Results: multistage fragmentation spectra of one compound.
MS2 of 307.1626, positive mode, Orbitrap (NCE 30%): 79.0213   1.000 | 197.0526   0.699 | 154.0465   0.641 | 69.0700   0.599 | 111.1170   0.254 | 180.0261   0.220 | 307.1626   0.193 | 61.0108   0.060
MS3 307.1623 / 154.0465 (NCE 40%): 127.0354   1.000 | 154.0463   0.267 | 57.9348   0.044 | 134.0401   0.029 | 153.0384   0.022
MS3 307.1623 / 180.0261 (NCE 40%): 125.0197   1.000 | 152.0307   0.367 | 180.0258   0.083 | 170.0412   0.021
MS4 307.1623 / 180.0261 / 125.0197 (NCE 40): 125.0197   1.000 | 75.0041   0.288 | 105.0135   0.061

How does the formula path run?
C17H21F2N2O+, minus C9H15NO gives C8H6F2N+
C17H21F2N2O+, minus C8H17N gives C9H4F2NO+, minus C2HNO gives C7H3F2+
{"adduct": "[M+H]+", "formula": "C17H20F2N2O", "smiles": "c12cc(C(=O)NC3CCC(C)(C)CC3)[nH]c1cc(F)cc2F"}
